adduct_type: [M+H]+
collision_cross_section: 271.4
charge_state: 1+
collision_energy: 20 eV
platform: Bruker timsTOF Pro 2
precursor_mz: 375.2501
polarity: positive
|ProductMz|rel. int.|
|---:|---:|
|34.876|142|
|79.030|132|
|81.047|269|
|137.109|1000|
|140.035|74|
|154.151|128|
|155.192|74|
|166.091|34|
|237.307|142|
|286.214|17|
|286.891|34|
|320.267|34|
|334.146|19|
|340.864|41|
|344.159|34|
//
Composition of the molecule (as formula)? C19H30N6O2. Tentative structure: Cc1noc(C)c1CNC(=O)N1CCN(Cc2cnn(C(C)(C)C)c2)CC1. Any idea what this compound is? 4-[(1-tert-butyl-1H-pyrazol-4-yl)methyl]-N-[(3,5-dimethyl-1,2-oxazol-4-yl)methyl]piperazine-1-carboxamide.
